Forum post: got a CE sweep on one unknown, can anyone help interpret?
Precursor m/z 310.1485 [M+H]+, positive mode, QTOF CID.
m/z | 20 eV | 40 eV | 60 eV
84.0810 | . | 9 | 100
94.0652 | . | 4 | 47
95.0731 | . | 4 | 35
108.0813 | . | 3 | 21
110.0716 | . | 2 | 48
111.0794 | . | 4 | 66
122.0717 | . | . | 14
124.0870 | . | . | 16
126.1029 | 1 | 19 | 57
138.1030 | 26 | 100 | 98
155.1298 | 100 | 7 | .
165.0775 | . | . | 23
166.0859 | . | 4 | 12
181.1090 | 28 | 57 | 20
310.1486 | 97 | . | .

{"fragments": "181.1090 C8H13N4O+, 166.0859 C7H10N4O+, 165.0775 C7H9N4O+, 155.1298 C7H15N4+, 138.1030 C7H12N3+, 126.1029 C6H12N3+, 124.0870 C6H10N3+, 122.0717 C6H8N3+", "formula": "C14H17F2N5O", "smiles": "CC(C)c1nnc(CNC(=O)Nc2cc(F)cc(F)c2)n1C", "name": "1-(3,5-difluorophenyl)-3-{[4-methyl-5-(propan-2-yl)-4H-1,2,4-triazol-3-yl]methyl}urea"}
